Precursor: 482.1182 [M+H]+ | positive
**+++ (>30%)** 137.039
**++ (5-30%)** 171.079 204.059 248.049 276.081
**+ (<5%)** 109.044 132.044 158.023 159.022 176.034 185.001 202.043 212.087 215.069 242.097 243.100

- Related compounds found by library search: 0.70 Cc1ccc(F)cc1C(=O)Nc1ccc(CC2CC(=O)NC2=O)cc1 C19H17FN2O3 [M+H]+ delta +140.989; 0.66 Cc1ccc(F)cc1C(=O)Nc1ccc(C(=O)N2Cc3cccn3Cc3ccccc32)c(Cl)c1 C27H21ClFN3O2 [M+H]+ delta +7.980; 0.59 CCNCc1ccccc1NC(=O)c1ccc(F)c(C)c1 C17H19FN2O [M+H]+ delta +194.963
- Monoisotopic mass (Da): 481.1108
- Formula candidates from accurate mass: C24H20FN3O5S (+0.3 ppm), C15H29ClFN3O7S2 (-2.1 ppm), C14H21F2N9O4S2 (-3.5 ppm); 188 CHNOPSFCl formulas within 5 ppm
- Elemental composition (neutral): C24H20FN3O5S
- Do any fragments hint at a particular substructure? 109.044 = fluorobenzyl
- Functional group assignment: ester; lactam; ketone; benzene ring; pyridine; thiazole; aryl fluoride
- Predicted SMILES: C1(=O)C(=O)N(c2nc(C)c(C(=O)OCC)s2)C(c2cccnc2)C1=C(O)c1ccc(C)c(F)c1
- Instrument: Orbitrap ID-X
- Collision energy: 60% (normalized)
